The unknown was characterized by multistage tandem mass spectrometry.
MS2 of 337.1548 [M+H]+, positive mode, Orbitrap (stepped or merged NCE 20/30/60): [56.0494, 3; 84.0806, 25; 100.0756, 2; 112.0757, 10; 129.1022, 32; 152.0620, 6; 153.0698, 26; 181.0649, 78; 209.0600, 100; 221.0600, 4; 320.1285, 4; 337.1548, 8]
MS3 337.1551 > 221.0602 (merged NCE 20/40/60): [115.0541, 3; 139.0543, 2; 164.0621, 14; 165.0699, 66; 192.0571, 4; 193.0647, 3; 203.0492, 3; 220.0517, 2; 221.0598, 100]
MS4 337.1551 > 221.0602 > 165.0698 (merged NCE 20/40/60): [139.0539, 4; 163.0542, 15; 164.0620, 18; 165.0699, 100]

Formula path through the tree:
C20H21N2O3+ -(C5H12N2O)-> C15H9O2+ -(C2O2)-> C13H9+
- Top-ranked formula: C20H20N2O3
- Known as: 1-(2-{naphtho[2,1-b]furan-2-yl}acetyl)piperidine-3-carboxamide
- Resolved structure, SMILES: NC(=O)C1CCCN(C(=O)Cc2cc3c(ccc4ccccc43)o2)C1
